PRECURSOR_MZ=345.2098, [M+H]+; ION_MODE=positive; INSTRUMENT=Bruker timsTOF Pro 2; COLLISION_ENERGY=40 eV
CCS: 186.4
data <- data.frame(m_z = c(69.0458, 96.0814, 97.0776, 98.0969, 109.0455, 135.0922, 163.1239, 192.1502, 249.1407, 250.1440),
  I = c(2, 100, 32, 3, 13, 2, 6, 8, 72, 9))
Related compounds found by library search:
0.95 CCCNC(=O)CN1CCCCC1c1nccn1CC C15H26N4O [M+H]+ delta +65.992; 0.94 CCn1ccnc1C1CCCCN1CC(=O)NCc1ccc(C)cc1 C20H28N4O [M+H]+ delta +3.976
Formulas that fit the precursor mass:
C17H30FN2O2P (-1.1 ppm), C20H34Cl2 (-3.6 ppm), C19H25FN4O (+3.7 ppm), C14H25F5N4 (+7.5 ppm), C12H22F2N10 (+8.2 ppm); 29 CHNOPSFCl formulas within 10 ppm
Provide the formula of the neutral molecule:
C19H25FN4O
Note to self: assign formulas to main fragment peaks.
249.1407 C14H18FN2O+, 97.0776 C5H9N2+, 96.0814 C6H10N+
What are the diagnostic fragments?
109.0455 = fluorobenzyl
Structure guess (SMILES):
CCn1ccnc1C1CCCCN1CC(=O)NCc1ccc(F)cc1
Identify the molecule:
2-[2-(1-ethyl-1H-imidazol-2-yl)piperidin-1-yl]-N-[(4-fluorophenyl)methyl]acetamide
